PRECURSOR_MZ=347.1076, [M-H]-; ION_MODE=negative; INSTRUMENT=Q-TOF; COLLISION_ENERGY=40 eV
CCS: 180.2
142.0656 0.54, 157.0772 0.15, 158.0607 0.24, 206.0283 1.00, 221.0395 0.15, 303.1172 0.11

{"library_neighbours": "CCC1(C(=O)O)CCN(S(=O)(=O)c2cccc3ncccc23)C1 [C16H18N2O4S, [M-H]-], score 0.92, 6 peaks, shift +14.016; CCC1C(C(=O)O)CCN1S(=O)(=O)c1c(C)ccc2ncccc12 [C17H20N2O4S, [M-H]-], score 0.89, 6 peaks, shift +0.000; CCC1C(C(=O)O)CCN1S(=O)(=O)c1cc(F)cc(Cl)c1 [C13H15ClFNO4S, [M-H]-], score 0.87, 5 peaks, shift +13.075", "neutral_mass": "348.1144", "formula": "C17H20N2O4S", "fragments": "303.1172 C16H19N2O2S-, 221.0395 C10H9N2O2S-, 206.0283 C10H8NO2S-, 142.0656 C10H8N-", "name": "2-ethyl-1-[(2-methylquinolin-8-yl)sulfonyl]pyrrolidine-3-carboxylic acid", "smiles": "CCC1C(C(=O)O)CCN1S(=O)(=O)c1cccc2ccc(C)nc12"}
